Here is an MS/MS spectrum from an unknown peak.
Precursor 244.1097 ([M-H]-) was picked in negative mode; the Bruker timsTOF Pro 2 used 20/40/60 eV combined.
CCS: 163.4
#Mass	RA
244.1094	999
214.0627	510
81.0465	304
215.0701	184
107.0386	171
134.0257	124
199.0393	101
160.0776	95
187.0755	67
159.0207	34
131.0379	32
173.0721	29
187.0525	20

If [M-H]- is correct, the neutral compound is 244.1097 + 1.0073 = 245.1170 Da.
Formula: C13H15N3O2, +2.2 ppm, RDBE 8 (one of 10 candidates at 10 ppm).
Main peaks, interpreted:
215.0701 C11H9N3O2-, loss of C2H5
214.0627 C11H8N3O2-, loss of C2H6
134.0257 C7H4NO2-, loss of C6H10N2
107.0386 C6H5NO-, loss of C7H9N2O
81.0465 C4H5N2-, loss of C9H9NO2
Assigned: N-(3-ethoxyphenyl)-3-methyl-1H-pyrazole-5-carboxamide / C13H15N3O2 / c1(C(=O)Nc2cccc(OCC)c2)cc(C)n[nH]1
